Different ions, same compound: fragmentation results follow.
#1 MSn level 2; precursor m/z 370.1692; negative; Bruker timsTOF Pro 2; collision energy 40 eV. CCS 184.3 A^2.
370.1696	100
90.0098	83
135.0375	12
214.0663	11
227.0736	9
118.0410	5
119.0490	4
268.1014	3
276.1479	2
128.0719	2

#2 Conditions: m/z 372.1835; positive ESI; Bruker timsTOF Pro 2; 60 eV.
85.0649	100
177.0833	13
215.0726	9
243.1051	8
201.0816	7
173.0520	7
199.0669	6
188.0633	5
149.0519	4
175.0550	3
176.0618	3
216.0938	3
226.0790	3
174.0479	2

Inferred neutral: 371.1765 from 370.1692 as [M-H]-, 371.1762 from 372.1835 as [M+H]+
Formula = C19H22FN5O2
Fragments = from the [M-H]- precursor, 268.1014 C14H11FN5-, 227.0736 C12H8FN4-, 118.0410 C6H4N3-, 90.0098 C4N3-
Smiles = CC1(C(=O)NCCCc2nn(-c3ccc(F)cc3)c(N)c2C#N)CCCO1
